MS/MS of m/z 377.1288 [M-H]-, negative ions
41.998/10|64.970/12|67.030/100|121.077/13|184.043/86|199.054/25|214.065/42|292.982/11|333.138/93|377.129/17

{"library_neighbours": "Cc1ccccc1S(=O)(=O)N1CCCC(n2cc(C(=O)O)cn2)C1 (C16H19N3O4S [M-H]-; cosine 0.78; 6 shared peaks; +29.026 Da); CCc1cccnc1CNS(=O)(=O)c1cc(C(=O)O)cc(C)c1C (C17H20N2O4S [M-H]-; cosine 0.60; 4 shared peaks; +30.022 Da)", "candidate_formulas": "C17H22N4O4S (-0.3 ppm), C16H30Cl2F2OS (-0.5 ppm), C14H20F2N4O6 (+2.6 ppm), C18H23N2O5P (+4.3 ppm), C19H24Cl2N4 (-4.6 ppm); 65 CHNOPSFCl formulas within 5 ppm", "formula": "C17H22N4O4S", "fragments": "333.138 C16H21N4O2S-; 214.065 C8H12N3O2S-; 199.054 C8H11N2O2S-; 184.043 C8H10NO2S-; 121.077 C7H9N2-; 67.030 C3H3N2-; 64.970 HO2S-", "smiles": "CN(C)c1cccc(S(=O)(=O)N2CCCC(n3cc(C(=O)O)cn3)C2)c1", "instrument": "Orbitrap ID-X", "collision_energy": "NCE 30"}
